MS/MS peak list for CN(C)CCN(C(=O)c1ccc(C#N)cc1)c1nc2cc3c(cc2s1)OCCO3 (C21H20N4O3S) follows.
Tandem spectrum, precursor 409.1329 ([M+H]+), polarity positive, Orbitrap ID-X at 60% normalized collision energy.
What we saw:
(235.053, 20),(234.046, 184),(233.038, 42),(207.035, 24)
(178.019, 32),(130.039, 120),(130.028, 787),(120.044, 33)
(72.080, 999),(70.065, 61),(44.049, 43)
